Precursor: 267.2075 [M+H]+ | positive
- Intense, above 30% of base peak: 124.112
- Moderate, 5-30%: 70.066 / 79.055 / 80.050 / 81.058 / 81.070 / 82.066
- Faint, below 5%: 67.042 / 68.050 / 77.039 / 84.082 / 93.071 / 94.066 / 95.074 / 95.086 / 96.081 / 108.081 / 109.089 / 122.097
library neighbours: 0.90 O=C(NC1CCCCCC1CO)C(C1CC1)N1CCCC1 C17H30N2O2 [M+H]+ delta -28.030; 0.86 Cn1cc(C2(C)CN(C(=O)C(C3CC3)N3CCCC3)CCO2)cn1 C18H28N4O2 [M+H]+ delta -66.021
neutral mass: 266.1994
candidate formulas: C8H26N8S (+0.4 ppm), C15H26N2O2 (+3.0 ppm), C10H27ClN6 (+6.2 ppm), C8H23FN8O (+8.8 ppm); 5 CHNOPSFCl formulas within 10 ppm
formula: C15H26N2O2
fragments: 124.112 C8H14N+, 82.066 C5H8N+, 80.050 C5H6N+
diagnostic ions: 70.066 = pyrrolinium (proline/pyrrolidine immonium)
smiles: C1(O)CCCC1CNC(=O)C(C1CC1)N1CCCC1
instrument: Bruker timsTOF Pro 2
collision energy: 60 eV
